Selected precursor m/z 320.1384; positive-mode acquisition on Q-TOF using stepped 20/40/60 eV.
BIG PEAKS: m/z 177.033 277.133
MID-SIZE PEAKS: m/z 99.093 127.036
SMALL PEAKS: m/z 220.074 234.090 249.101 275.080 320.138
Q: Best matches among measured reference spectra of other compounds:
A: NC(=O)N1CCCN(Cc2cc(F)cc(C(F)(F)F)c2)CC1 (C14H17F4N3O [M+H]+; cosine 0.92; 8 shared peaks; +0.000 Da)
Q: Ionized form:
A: [M+H]+
Q: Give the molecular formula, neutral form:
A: C14H17F4N3O
Q: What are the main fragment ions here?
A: 277.133 C13H17F4N2+; 249.101 C11H13F4N2+; 99.093 C5H11N2+
Q: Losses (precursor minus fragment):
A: CHNO (isocyanic acid) to 277.133
Q: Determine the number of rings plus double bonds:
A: 6
Q: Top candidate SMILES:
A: NC(=O)N1CCCN(Cc2ccc(F)cc2C(F)(F)F)CC1
